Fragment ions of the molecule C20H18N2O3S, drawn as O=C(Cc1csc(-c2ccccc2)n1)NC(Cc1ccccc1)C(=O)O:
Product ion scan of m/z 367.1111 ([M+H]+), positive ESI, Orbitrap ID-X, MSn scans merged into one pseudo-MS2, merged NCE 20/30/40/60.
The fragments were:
44.9793:48 51.0229:5 70.9948:84 77.0384:8 91.0541:6 95.0490:10 103.0540:23 104.0493:16 105.0446:3 120.0806:43 166.0862:5 174.0371:100 202.0320:72 220.0425:24 321.1054:55 367.1106:52
